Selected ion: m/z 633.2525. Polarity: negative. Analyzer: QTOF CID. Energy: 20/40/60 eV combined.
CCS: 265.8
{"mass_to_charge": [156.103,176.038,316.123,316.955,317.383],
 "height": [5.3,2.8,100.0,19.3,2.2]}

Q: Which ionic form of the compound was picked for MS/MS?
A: [2M-H]-
Q: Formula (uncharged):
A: C14H23NO5S
Q: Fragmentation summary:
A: 316.123 C14H22NO5S-, 156.103 C8H14NO2-
Q: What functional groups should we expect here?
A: carboxylic acid; amide; sulfone
Q: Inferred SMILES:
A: CC1(NC(=O)C2CCS(=O)(=O)CC2)CCCCC1C(=O)O
